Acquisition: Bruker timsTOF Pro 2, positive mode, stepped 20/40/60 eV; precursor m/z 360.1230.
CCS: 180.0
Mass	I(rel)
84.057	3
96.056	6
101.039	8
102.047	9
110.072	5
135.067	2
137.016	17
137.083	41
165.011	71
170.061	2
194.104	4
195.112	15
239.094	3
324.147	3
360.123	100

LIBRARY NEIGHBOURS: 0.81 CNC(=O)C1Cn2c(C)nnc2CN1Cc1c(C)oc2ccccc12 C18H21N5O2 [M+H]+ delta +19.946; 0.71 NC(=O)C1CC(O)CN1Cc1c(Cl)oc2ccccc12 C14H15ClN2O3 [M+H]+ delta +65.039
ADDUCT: [M+H]+
CANDIDATE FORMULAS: C13H19FN5O4P (-0.4 ppm), C17H18ClN5O2 (+2.3 ppm), C15H23ClN3O3P (-2.3 ppm), C8H19F5N5O3P (+3.2 ppm), C11H17N7O7 (-9.0 ppm); 89 CHNOPSFCl formulas within 10 ppm
FORMULA: C17H18ClN5O2
FRAGMENTS: 165.011 C9H6ClO+, 137.083 C6H9N4+, 137.016 C8H6Cl+
SMILES: CNC(=O)C1Cn2c(C)nnc2CN1Cc1c(Cl)oc2ccccc12
